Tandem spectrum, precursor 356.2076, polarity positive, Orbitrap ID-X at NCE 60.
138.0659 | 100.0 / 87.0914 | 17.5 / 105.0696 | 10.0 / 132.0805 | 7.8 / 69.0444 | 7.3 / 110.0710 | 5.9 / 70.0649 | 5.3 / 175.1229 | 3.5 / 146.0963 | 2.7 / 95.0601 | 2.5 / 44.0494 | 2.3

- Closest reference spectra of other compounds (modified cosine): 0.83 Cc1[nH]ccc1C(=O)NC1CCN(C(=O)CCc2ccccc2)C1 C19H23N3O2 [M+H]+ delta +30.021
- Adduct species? [M+H]+
- Formula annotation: C19H25N5O2
- Can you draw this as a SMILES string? Cc1ccc(CC(=O)N2CCN(C(=O)Nc3cc(C)nn3C)CC2)cc1
